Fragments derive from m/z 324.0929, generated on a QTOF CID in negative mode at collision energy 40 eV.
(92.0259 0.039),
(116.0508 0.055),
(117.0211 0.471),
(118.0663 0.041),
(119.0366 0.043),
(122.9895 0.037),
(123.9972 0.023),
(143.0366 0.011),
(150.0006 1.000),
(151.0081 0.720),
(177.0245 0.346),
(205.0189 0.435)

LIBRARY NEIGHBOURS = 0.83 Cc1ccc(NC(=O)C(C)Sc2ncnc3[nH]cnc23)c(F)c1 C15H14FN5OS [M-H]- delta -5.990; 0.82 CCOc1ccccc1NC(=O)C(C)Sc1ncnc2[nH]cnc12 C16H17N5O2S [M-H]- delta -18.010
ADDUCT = [M-H]-
CANDIDATE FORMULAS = C16H15N5OS (+1.4 ppm), C11H10F3N9 (-2.9 ppm), C8H11F4N9O (-6.4 ppm), C17H16N3O2P (+6.7 ppm), C11H21FN3O3PS (-7.2 ppm); 59 CHNOPSFCl formulas within 10 ppm
FORMULA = C16H15N5OS
PRECURSOR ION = C16H14N5OS-
FRAGMENTS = 205.0189 C8H5N4OS-; 177.0245 C7H5N4S-; 151.0081 C5H3N4S-; 117.0211 C5HN4-; 116.0508 C8H6N-
GROUPS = amide; thioether; benzene ring; imidazole; pyrimidine
SMILES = CC(Sc1ncnc2[nH]cnc12)C(=O)N1CCc2ccccc21
